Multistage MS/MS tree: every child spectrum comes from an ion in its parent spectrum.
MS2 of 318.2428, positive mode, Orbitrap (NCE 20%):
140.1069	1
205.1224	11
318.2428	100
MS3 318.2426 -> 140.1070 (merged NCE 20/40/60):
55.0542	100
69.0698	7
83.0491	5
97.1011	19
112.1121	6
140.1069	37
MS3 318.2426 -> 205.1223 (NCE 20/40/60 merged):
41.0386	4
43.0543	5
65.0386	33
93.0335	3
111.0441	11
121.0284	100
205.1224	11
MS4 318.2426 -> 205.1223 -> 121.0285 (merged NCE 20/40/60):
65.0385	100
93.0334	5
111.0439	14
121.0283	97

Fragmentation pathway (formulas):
C20H32NO2+ -(C12H18O)-> C8H14NO+
C20H32NO2+ -(C7H15N)-> C13H17O2+ -(C6H12)-> C7H5O2+
ADDUCT: [M+H]+
FORMULA: C20H31NO2
SMILES: CCCCCCOc1ccc(C(=O)N2CC(C)CC(C)C2)cc1
